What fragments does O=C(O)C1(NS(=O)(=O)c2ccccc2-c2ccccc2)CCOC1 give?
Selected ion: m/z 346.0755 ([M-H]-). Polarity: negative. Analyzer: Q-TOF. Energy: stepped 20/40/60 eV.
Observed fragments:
dominant, > 30 %: 153.071 [C12H9-],217.033 [C12H9O2S-],346.076 [C17H16NO5S-]
intermediate, 5–30 %: 165.071,167.087,232.044 [C12H10NO2S-],272.076 [C15H14NO2S-]
minor, ≤ 5 %: 166.066
